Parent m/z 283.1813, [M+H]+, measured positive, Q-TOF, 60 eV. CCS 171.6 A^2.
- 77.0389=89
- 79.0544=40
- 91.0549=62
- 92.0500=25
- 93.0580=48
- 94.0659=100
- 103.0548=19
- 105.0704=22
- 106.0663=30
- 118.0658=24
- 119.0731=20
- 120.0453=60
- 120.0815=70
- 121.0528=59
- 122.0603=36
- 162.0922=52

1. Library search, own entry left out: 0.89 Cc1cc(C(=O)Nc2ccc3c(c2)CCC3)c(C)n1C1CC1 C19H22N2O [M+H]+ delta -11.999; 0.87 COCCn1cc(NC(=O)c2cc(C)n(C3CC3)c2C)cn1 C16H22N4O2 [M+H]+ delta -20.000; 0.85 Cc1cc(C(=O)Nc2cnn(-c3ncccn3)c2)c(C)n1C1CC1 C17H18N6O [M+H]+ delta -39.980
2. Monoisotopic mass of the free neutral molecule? 282.1732
3. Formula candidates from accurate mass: C10H24ClFN6 (+1.9 ppm), C18H22N2O (+2.9 ppm), C17H27ClO (-3.6 ppm), C13H28FO3P (-7.0 ppm), C14H28ClFO2 (-7.7 ppm); 14 CHNOPSFCl formulas within 10 ppm
4. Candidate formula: C18H22N2O
5. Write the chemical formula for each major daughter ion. 120.0815 C8H10N+; 120.0453 C7H6NO+; 94.0659 C6H8N+; 91.0549 C7H7+; 77.0389 C6H5+
6. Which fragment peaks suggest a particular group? 77.0389 = phenyl
7. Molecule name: 1-cyclopropyl-N-(2,4-dimethylphenyl)-2,5-dimethyl-1H-pyrrole-3-carboxamide
8. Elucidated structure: Cc1ccc(NC(=O)c2cc(C)n(C3CC3)c2C)c(C)c1
